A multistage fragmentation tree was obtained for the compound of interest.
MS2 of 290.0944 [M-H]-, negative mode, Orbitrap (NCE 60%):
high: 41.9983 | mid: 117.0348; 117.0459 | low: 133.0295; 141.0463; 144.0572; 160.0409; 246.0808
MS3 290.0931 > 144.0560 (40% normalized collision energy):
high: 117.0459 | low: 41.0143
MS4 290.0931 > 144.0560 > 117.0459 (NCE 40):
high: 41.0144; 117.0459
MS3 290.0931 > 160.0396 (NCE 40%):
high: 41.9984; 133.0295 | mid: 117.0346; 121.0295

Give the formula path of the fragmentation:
C17H12N3O2- -(C9H6O2)-> C8H6N3- -(CHN)-> C7H5N2-
C17H12N3O2- -(C8H6N2)-> C9H6NO2-
Which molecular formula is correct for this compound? C17H13N3O2
Write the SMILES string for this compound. O=C(NCc1nc2ccccc2[nH]1)c1coc2ccccc12
